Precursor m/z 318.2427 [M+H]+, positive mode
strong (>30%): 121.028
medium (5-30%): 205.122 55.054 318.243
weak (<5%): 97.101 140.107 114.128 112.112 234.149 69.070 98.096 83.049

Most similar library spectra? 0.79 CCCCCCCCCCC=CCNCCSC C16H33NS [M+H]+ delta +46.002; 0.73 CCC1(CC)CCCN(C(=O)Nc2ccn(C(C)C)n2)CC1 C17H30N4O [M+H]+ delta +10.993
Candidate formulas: C20H31NO2 (-0.2 ppm), C13H31N7S (-2.3 ppm), C15H32ClN5 (+2.5 ppm), C17H32FNO3 (-3.8 ppm), C13H28FN7O (+4.7 ppm)
Which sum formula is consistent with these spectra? C20H31NO2
Annotated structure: CCCCCCOc1ccc(C(=O)N2CC(C)CC(C)C2)cc1
MS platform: Orbitrap ID-X
CE: NCE 45%
